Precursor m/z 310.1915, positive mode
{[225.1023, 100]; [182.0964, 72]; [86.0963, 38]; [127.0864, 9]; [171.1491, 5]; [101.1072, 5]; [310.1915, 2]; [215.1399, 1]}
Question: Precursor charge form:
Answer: [M+H]+
Question: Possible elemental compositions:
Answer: C19H23N3O (+0.4 ppm), C11H25ClFN7 (-0.6 ppm), C16H24FN3O2 (-3.3 ppm); 7 CHNOPSFCl formulas within 5 ppm
Question: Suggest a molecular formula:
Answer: C19H23N3O
Question: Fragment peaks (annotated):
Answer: 225.1023 C14H13N2O+; 182.0964 C13H12N+; 127.0864 C6H11N2O+; 101.1072 C5H13N2+; 86.0963 C5H12N+
Question: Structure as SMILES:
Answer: O=C(NC(Cc1ccccn1)c1ccccc1)N1CCCCC1
Question: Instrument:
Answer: Orbitrap ID-X
Question: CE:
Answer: NCE 20%
